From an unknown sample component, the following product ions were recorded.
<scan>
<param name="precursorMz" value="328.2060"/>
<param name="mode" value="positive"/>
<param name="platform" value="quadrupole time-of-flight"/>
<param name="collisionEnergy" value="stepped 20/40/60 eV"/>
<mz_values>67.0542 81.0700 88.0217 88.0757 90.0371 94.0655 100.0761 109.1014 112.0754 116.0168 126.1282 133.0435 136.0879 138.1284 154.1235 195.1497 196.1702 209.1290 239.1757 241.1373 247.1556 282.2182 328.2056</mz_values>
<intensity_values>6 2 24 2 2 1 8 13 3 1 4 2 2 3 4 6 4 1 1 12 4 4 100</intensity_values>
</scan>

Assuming [M+H]+, what neutral mass results? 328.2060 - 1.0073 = 327.1987 Da.
Against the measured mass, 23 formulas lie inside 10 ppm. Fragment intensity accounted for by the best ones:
C16H29N3O2S +2.1 ppm, 96%
C18H30ClNO2 +6.8 ppm, 55%
C9H26FN9OS +6.8 ppm, 93%
C13H25N7O3 -9.7 ppm, 58%
Scoring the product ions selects C16H29N3O2S (mass error +2.1 ppm, RDBE 4).
Interpretation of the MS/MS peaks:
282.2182 C15H28N3O2+, loss of CH2S
241.1373 C12H21N2OS+, loss of morpholine (C4H9NO)
196.1702 C12H22NO+, loss of C4H8N2OS
195.1497 C11H19N2O+, loss of C5H11NOS
126.1282 C8H16N+, loss of C8H14N2O2S
109.1014 C8H13+, loss of C8H17N3O2S
100.0761 C5H10NO+, loss of C11H20N2OS; methylene-morpholinium
88.0217 C3H6NS+, loss of C13H24N2O2
67.0542 C5H7+, loss of C11H23N3O2S
The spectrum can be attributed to N-({1-[(morpholin-4-yl)methyl]cyclohexyl}methyl)-1,3-thiazolidine-4-carboxamide, C16H29N3O2S, O=C(NCC1(CN2CCOCC2)CCCCC1)C1CSCN1.
